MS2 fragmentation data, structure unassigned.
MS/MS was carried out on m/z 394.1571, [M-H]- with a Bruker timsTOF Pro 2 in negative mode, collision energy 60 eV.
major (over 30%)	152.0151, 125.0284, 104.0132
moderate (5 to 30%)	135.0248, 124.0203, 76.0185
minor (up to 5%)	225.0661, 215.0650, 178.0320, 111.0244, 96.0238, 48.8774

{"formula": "C22H22FN3O3", "groups": "amide; methoxy; benzene ring; pyrazole; aryl fluoride", "smiles": "c1(NC(=O)C2CCOC2c2ccnn2Cc2ccccc2)ccc(OC)c(F)c1"}
